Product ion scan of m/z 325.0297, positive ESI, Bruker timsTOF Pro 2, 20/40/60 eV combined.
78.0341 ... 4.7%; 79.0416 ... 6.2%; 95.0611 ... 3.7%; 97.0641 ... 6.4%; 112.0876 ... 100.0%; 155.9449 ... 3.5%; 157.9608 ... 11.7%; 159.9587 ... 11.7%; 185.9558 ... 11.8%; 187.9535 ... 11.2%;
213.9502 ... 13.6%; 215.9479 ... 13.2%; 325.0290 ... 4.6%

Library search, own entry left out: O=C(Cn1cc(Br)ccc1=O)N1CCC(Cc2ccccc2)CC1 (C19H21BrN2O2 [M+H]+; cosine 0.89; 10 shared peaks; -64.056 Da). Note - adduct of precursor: [M+H]+. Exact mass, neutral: 324.0222. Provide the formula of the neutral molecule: C12H13BrN4O2. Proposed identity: 2-(5-bromo-2-oxo-1,2-dihydropyridin-1-yl)-N-(1,3-dimethyl-1H-pyrazol-5-yl)acetamide. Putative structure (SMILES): Cc1cc(NC(=O)Cn2cc(Br)ccc2=O)n(C)n1.
